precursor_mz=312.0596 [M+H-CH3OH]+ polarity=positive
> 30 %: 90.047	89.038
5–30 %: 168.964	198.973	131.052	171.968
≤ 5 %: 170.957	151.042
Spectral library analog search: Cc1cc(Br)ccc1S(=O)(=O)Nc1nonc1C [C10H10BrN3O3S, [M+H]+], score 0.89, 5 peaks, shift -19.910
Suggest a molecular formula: C15H22BrNO3
Elucidated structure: c1cc(CNCC2(OC)CCOCC2)c(OC)cc1Br
Assigned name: [(4-bromo-2-methoxyphenyl)methyl][(4-methoxyoxan-4-yl)methyl]amine
Instrument: Bruker timsTOF Pro 2
CE: 60 eV
CCS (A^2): 166.8
